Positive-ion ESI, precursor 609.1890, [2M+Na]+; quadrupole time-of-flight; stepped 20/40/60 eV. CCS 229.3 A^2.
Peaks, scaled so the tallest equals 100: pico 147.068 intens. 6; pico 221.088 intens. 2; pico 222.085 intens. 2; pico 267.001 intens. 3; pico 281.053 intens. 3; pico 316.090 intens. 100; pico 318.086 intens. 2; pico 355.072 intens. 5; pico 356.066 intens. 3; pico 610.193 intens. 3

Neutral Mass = 293.0998
Formula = C14H16FN3OS
Groups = urea; benzene ring; thiazole; aryl fluoride
Smiles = Cc1ncc(CN(C)C(=O)NCc2ccccc2F)s1
